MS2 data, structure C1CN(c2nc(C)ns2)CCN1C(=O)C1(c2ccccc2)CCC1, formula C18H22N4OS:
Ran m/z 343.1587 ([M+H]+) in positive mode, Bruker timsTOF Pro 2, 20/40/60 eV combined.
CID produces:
"ProductMz","rel. int."
"77.038","3"
"91.054","35"
"103.054","35"
"116.062","7"
"129.070","6"
"131.086","100"
"185.086","7"
"343.159","15"
CCS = 178.4
